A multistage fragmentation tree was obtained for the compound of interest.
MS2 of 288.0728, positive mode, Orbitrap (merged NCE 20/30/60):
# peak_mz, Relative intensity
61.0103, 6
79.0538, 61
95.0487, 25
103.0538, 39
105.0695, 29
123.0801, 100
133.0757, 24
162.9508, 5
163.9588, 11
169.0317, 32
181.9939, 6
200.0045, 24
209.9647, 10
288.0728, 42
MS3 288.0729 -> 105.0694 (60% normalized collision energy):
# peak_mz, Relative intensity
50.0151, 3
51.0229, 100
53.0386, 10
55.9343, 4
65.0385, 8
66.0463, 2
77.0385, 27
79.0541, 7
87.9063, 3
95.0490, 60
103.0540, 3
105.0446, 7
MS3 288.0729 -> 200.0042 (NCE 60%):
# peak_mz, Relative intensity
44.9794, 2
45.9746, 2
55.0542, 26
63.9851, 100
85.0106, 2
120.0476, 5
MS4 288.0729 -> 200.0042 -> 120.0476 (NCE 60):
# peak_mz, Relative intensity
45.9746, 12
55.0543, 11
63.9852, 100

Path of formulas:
C12H18NO3S2+ -(C4H9NO3S2)-> C8H9+
Precursor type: [M+H]+. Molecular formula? C12H17NO3S2. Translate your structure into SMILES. CCc1cccc(S(=O)(=O)N=S2(=O)CCCC2)c1.
